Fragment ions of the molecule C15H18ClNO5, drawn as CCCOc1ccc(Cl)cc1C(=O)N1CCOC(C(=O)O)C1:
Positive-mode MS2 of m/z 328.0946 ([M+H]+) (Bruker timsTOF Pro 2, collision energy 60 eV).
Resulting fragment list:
72.985 (116), 99.000 (940, C5H4Cl+), 113.016 (77, C6H6Cl+), 125.016 (140, C7H6Cl+), 126.995 (654, C6H4ClO+), 141.011 (353, C7H6ClO+), 154.990 (999, C7H4ClO2+), 179.026 (66, C10H8ClO+)
Collision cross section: 171.0
